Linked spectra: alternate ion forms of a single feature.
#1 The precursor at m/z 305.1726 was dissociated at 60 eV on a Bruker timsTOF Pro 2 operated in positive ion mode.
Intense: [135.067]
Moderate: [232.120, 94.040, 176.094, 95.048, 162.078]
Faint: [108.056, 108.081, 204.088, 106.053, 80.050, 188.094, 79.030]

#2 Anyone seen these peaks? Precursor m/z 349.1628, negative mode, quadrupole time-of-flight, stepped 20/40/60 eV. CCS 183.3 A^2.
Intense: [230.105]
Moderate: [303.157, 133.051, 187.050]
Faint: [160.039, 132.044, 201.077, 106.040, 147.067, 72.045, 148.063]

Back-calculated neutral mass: 304.1653 from 305.1726 as [M+H]+; 304.1646 from 349.1628 as [M+HCOO]-.
FORMULA	C14H20N6O2
FRAGMENTS	from the [M+HCOO]- precursor, 303.157 C14H19N6O2-, 230.105 C11H12N5O-, 133.051 C6H5N4-
SMILES	CNC(=O)CC1(O)CCCN(c2ccc3nc(C)nn3n2)C1
